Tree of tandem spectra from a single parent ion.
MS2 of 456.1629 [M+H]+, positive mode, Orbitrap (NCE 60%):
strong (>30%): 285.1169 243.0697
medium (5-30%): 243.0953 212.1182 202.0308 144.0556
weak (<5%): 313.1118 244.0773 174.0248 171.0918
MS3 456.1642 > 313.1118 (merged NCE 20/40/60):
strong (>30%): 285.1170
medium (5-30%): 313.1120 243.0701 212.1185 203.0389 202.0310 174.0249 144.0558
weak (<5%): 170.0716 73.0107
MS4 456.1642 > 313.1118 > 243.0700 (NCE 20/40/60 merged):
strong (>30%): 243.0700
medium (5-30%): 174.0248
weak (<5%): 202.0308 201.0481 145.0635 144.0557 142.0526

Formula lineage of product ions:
C21H26N7OS2+ -(C5H9N3S)-> C16H17N4OS+ -(C4H6O)-> C12H11N4S+
{"formula": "C21H25N7OS2", "smiles": "N(C(=O)C(CC)Sc1nnc2c3ccccc3n(CCC)c2n1)c1nnc(CCC)s1"}
